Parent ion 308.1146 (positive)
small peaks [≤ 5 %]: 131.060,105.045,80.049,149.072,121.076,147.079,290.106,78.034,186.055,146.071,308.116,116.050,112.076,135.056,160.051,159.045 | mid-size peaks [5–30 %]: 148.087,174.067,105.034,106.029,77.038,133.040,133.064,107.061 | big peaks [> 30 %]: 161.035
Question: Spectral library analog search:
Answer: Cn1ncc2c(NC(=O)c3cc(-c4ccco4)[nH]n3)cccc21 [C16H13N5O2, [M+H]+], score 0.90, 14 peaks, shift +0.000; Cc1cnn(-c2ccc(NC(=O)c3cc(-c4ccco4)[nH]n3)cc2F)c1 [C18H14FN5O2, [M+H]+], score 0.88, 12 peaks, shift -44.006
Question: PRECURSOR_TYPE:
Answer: [M+H]+
Question: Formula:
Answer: C16H13N5O2
Question: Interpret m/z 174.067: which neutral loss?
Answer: C7H6N2O
Question: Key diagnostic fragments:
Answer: 77.038 = phenyl
Question: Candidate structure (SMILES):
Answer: O=C(Nc1ccc2cnn(C)c2c1)c1cc(-c2ccco2)[nH]n1
Question: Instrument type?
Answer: Bruker timsTOF Pro 2
Question: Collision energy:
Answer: 40 eV
Question: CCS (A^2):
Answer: 176.7
